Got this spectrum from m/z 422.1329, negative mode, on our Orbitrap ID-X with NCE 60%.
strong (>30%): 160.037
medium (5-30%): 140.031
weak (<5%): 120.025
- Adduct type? [M+HCOO]-
- Which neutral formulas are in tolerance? C13H20FN5O7 (+0.1 ppm), C19H18F3N3O2 (-1.1 ppm), C13H28FNO6S2 (+1.3 ppm), C15H24ClN3O6 (-1.8 ppm), C15H28N3O2PS2 (-3.6 ppm); 53 CHNOPSFCl formulas within 5 ppm
- Top-ranked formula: C19H18F3N3O2
- Major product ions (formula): 140.031 C7H4F2N-, 120.025 C7H3FN-
- Determine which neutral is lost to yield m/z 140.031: C13H15FN2O4
- double_bond_equivalents: 11
- Elucidated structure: O=C(NCC1CC(=O)N(c2ccccc2)C1)Nc1ccccc1C(F)(F)F
